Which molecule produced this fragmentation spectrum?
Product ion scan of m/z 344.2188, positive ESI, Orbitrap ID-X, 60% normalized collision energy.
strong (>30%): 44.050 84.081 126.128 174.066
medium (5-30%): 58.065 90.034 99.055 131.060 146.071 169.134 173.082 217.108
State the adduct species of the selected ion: [M+H]+. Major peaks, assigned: 174.066 C9H8N3O+, 146.071 C8H8N3+, 126.128 C8H16N+, 84.081 C5H10N+, 44.050 C2H6N+. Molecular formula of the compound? C17H25N7O. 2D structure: c1c(NC(=O)NCCN2CCC(C)CC2)cccc1-n1nnnc1C.
